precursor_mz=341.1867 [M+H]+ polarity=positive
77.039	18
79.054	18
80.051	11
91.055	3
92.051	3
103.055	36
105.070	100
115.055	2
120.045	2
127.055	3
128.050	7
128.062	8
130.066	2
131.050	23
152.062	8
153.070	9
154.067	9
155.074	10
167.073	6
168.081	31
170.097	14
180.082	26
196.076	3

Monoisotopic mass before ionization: 340.1787. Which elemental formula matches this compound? C20H24N2O3. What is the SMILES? COC(=O)C1CCN(C(=O)c2cccn2CCc2ccccc2)CC1. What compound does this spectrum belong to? methyl 1-[1-(2-phenylethyl)-1H-pyrrole-2-carbonyl]piperidine-4-carboxylate. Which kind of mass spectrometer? Bruker timsTOF Pro 2. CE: 60 eV. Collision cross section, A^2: 180.0.
